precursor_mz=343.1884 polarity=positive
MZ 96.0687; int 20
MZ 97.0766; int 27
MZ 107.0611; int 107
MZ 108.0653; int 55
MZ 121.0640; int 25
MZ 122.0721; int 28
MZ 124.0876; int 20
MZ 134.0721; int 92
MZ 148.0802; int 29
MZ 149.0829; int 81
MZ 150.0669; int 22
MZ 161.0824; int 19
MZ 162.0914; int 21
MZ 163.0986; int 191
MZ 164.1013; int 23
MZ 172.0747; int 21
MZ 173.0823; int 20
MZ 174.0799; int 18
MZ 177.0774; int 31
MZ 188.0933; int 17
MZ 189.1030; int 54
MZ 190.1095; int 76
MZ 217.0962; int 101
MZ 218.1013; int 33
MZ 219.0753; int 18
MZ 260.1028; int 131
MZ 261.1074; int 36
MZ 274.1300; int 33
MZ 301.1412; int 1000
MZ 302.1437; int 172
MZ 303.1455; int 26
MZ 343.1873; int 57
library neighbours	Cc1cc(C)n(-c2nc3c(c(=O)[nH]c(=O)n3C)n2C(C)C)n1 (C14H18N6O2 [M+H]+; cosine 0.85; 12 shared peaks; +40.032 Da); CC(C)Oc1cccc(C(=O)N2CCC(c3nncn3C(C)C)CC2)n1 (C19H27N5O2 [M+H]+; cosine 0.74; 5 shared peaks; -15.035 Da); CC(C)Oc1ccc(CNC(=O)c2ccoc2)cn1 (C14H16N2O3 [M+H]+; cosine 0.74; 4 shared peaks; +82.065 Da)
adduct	[M+H]+
formula	C17H22N6O2
smiles	C=CCn1c(=O)c2c(nc(-n3nc(C)cc3C)n2C(C)C)n(C)c1=O
instrument	Bruker timsTOF Pro 2
collision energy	20/40/60 eV combined
ccs	185.9
